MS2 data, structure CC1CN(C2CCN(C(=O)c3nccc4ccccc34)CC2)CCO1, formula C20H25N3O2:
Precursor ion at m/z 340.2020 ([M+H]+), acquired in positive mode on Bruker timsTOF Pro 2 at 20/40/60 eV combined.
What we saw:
Big peaks (above 30% of base peak): 128.0505 [C9H6N+]; 340.2026 [C20H26N3O2+]
Mid-size peaks (5-30%): 156.0453 [C10H6NO+]; 185.0714 [C11H9N2O+]; 239.1184 [C15H15N2O+]; 257.1291
Small peaks (below 5%): 101.0397
